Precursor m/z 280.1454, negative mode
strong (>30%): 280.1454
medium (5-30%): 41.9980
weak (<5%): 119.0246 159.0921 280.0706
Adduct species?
[M-H]-
Best-fit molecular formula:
C17H19N3O
Can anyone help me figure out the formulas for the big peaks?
119.0246 C6H3N2O-; 41.9980 CNO-
Which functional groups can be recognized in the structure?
urea, benzene ring, pyridine, piperidine
Structure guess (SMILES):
C1CCN(C(=O)Nc2ccncc2)C(c2ccccc2)C1
Instrument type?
Orbitrap ID-X
Which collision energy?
NCE 20
